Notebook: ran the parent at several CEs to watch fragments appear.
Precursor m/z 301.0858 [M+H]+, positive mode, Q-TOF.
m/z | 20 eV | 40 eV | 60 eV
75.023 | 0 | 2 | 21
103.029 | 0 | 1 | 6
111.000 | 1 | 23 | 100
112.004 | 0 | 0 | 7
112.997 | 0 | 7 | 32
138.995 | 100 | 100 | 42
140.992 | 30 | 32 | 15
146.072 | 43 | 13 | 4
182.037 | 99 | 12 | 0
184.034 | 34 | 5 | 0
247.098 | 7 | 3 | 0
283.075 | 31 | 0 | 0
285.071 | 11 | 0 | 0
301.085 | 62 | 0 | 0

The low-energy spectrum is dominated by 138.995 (C7H4ClO+), the high-energy spectrum by 111.000 (C6H4Cl+).
Fragments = 283.075 C15H12ClN4+; 182.037 C9H9ClNO+; 146.072 C8H8N3+; 138.995 C7H4ClO+; 111.000 C6H4Cl+; 75.023 C6H3+
Formula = C15H13ClN4O
Smiles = N#Cc1ccc(NCCNC(=O)c2ccccc2Cl)nc1
Name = 2-chloro-N-{2-[(5-cyanopyridin-2-yl)amino]ethyl}benzamide
